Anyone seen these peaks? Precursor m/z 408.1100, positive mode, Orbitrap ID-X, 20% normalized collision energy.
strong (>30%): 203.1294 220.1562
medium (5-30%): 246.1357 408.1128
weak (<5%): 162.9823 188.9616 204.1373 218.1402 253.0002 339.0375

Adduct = [M+H]+
Formula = C17H19Cl2N7O
Fragments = 246.1357 C12H16N5O+; 220.1562 C11H18N5+; 203.1294 C11H15N4+
Rdbe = 11
Class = Pyrazolopyridines
Groups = urea; pyridine; pyrazole; aryl chloride
Smiles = Cc1nn(C)c2nc(NNC(=O)Nc3cc(Cl)nc(Cl)c3)cc(C(C)C)c12
